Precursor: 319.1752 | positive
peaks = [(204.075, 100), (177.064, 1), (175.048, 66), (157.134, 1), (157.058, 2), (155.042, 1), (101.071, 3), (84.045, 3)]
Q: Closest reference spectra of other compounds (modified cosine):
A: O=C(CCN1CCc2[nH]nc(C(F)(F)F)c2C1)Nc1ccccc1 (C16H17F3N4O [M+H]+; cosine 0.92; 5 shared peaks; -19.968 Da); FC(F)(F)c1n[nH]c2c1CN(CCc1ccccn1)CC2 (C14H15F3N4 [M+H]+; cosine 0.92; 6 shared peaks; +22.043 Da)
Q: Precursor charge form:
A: [M+H]+
Q: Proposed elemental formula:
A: C14H21F3N4O
Q: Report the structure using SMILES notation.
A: CC(C)(C)NC(=O)CCN1CCc2[nH]nc(C(F)(F)F)c2C1
Q: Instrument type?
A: Bruker timsTOF Pro 2
Q: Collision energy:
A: 40 eV
